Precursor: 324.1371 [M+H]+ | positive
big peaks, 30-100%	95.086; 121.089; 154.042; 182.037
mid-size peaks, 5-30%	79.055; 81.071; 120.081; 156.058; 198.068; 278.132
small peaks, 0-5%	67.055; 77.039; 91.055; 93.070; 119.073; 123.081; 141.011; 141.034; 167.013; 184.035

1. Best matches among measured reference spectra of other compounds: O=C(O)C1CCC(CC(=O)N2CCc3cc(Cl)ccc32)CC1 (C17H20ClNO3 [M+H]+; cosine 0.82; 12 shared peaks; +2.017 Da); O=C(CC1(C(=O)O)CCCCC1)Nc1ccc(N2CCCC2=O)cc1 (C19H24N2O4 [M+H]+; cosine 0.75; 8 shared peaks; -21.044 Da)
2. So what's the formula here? C17H22ClNO3
3. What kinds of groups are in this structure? carboxylic acid, amide, benzene ring, aryl chloride
4. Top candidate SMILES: Cc1ccc(N(C)C(=O)CC2CCC(C(=O)O)CC2)cc1Cl
5. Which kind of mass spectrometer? Bruker timsTOF Pro 2
6. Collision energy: 40 eV
7. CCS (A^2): 182.4
